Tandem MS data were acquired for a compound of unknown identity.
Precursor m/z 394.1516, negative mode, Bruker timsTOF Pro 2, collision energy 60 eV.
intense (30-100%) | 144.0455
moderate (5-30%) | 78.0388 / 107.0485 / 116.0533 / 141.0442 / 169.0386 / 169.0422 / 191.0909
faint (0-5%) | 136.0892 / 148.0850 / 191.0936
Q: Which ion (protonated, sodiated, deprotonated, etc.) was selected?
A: [M+HCOO]-
Q: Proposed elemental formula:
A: C19H19N5O2
Q: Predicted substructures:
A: amide, aniline nitrogen, benzene ring, pyridine
Q: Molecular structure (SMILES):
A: CCNc1cc2c(nn1)CCN(C(=O)c1cc3ccccc3[nH]c1=O)C2
